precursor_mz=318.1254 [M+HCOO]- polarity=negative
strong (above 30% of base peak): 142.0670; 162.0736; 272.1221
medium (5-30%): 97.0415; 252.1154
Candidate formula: C12H17F2N3O2. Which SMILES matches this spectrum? c1(C)noc(CCNC(=O)C2CCC(F)(F)CC2)n1. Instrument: Bruker timsTOF Pro 2. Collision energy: 20 eV. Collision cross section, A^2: 175.2.
